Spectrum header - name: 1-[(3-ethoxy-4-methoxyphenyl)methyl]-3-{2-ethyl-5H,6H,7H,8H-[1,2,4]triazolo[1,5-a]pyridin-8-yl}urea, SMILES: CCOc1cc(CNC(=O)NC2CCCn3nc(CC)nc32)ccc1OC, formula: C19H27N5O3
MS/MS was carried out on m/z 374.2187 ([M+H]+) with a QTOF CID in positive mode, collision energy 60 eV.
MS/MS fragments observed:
{"data": [[68.050,5],[77.039,3],[79.055,3],[83.061,3],[91.055,2],[94.042,25],[107.050,3],[109.066,4],[122.037,45],[137.060,100],[150.103,35],[165.092,17]]}
Collision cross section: 190.2
